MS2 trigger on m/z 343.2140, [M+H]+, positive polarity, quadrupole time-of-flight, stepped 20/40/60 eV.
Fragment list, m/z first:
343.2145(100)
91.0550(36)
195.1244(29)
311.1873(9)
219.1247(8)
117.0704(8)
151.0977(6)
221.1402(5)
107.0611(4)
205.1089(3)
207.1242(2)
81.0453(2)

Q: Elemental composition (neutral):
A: C19H26N4O2
Q: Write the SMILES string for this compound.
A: COCC(Cc1ccccc1)N(C)c1cc(N2CCOCC2)ncn1
